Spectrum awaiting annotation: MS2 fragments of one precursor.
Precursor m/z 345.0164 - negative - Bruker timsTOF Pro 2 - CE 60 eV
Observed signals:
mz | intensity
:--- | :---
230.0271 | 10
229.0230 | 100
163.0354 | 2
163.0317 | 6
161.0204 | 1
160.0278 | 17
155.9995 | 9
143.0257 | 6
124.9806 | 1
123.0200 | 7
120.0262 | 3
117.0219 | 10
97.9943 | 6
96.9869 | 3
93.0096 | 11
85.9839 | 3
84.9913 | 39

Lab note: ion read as [M-H]-, so M = 345.0164 + 1.0073 = 346.0237 Da.
Q: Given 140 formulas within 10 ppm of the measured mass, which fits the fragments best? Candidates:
C13H9F3N2O4S +0.5 ppm, 100%
C11H6N8O4S +1.2 ppm, 99%
C9H14ClF2N4O2PS +1.5 ppm, 100%
C12H7F4N4O2P -1.7 ppm, 99%
C9H8F2N8OS2 +1.8 ppm, 100%
Candidates C13H9F3N2O4S and C9H8F2N8OS2 share identical fragment coverage; final call C13H9F3N2O4S (+0.5 ppm, RDBE 9).
Explaining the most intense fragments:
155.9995 C5H4N2O2S-, loss of C8H4F3O2
117.0219 C7H3NO-, loss of C6H5F3NO3S
97.9943 C3H2N2S-, loss of C10H6F3O4
84.9913 CF3O-, loss of C12H8N2O3S
Record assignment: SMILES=COC(=O)c1cnc(NC(=O)c2ccc(OC(F)(F)F)cc2)s1; formula=C13H9F3N2O4S
